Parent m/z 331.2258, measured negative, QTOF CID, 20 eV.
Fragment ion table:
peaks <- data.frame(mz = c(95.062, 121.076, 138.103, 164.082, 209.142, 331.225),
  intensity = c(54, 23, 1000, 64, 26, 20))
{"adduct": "[M-H]-", "formula": "C17H28N6O", "smiles": "CCc1nn(C)c(CC)c1CNC(=O)NC(C)Cc1cc(C)[nH]n1"}
